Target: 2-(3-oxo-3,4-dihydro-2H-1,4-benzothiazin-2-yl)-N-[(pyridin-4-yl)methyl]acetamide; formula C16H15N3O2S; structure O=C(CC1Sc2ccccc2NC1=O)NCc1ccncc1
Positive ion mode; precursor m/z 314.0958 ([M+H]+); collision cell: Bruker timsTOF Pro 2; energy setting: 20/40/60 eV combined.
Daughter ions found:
abundant, 30-100%: 108.0684 109.0762 136.0219 164.0169 206.0275 314.0964. less abundant, 5-30%: 80.0496 92.0499 93.0572 107.0605 150.0373 188.0170.
